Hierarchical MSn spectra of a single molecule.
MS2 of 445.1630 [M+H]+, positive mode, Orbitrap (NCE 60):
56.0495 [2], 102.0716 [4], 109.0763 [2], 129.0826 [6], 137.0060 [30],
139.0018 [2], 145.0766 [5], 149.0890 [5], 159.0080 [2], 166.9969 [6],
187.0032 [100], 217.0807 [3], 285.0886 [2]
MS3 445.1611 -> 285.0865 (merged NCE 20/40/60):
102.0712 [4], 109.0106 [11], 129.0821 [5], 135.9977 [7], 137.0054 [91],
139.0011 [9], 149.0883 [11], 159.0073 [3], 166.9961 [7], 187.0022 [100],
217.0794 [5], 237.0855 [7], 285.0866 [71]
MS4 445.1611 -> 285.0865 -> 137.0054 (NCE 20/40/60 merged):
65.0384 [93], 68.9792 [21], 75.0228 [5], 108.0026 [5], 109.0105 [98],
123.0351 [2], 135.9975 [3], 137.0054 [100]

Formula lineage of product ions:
C21H23F2N6OS+ -(C8H8N4)-> C13H15F2N2OS+ -(C6H10F2N2)-> C7H5OS+
Elemental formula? C21H22F2N6OS
Canonical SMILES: Cc1ccc(-n2nnnc2CN2CCN(C(=O)c3ccccc3SC(F)F)CC2)cc1
